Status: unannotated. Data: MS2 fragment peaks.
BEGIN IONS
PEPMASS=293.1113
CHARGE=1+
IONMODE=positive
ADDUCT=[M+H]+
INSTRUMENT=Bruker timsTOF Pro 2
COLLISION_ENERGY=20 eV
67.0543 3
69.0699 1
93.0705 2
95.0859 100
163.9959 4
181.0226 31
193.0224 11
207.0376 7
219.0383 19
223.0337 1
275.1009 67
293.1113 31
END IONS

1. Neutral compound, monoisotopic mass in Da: 292.1035
2. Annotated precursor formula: C12H16F3N2O3+
3. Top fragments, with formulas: 275.1009 C12H14F3N2O2+, 219.0383 C8H6F3N2O2+, 193.0224 C6H4F3N2O2+, 181.0226 C5H4F3N2O2+, 95.0859 C7H11+
4. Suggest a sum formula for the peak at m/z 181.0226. C5H4F3N2O2+
5. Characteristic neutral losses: H2O (water) to 275.1009
6. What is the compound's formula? C12H15F3N2O3
7. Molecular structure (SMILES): CC1(C)CCC(CNC(=O)c2ncoc2C(F)(F)F)O1
